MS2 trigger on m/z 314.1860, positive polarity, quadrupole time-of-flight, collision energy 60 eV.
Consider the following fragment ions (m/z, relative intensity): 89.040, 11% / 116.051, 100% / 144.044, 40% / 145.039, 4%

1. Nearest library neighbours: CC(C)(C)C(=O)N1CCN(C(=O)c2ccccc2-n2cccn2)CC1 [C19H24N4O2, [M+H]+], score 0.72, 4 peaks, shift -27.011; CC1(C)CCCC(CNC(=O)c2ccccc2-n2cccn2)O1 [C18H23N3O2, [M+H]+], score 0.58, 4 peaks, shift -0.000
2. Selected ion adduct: [M+H]+
3. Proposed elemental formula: C18H23N3O2
4. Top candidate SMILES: CCNC(=O)C1(NC(=O)c2ccc3cc[nH]c3c2)CCCCC1
